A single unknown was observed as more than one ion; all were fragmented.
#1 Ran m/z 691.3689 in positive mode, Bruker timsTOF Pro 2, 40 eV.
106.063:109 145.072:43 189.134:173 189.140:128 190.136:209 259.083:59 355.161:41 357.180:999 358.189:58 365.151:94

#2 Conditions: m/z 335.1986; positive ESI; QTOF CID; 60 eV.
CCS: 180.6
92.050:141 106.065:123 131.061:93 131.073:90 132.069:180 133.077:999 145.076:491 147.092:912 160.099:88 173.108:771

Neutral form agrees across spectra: 334.1898 from 691.3689 as [2M+Na]+; 334.1913 from 335.1986 as [M+H]+.
FORMULA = C19H22N6
FRAGMENTS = from the [2M+Na]+ precursor, 357.180 C19H22N6Na+, 189.140 C12H17N2+, 106.063 C5H9NNa+
SMILES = CC1CN(C)c2ccccc2N(Cc2nnnn2-c2ccccc2)C1
